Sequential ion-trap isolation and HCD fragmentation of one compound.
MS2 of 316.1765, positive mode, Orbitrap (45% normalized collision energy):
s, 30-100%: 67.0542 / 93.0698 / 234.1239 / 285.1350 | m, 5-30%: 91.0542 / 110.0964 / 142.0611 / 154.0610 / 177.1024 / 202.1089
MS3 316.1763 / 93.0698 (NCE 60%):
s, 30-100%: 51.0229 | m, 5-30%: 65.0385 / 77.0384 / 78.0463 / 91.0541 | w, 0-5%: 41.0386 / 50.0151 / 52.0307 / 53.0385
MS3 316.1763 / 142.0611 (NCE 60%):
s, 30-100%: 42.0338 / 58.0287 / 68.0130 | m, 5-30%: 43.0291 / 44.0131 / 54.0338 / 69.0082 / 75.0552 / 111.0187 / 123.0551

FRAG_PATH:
C16H22N5O2+, minus C9H13N5O2 gives C7H9+
C16H22N5O2+, minus C11H14N2 gives C5H8N3O2+
adduct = [M+H]+
formula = C16H21N5O2
smiles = Cc1cnn(C2CC3CCC(C2)N3c2cc(=O)n(C)c(=O)[nH]2)c1
